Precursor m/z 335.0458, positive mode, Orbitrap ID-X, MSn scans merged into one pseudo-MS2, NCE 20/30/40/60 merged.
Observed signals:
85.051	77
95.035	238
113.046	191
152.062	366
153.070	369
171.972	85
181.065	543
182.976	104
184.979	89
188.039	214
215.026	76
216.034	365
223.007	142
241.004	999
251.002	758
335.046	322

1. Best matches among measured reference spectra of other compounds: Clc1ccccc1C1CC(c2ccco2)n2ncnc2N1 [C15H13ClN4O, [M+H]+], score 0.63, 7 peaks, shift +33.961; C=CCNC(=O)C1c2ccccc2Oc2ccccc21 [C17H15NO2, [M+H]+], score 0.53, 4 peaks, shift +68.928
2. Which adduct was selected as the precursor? [M+H]+
3. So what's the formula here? C15H12Cl2N4O
4. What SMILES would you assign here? Clc1ccc(C2CC(c3ccco3)n3ncnc3N2)cc1Cl
